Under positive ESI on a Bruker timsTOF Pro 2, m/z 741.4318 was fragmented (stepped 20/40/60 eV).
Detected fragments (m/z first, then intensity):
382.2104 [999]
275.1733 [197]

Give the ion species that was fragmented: [2M+Na]+
Neutral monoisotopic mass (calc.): 359.2209
Formula: C20H29N3O3
Structural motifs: amide, alcohol, piperidine, pyrrolidine
What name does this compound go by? (1s,3s)-3-[3-methyl-8-(3-methyl-1H-pyrrole-2-carbonyl)-2,8-diazaspiro[4.5]decane-2-carbonyl]cyclobutan-1-ol
Elucidated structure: Cc1cc[nH]c1C(=O)N1CCC2(CC1)CC(C)N(C(=O)C1CC(O)C1)C2
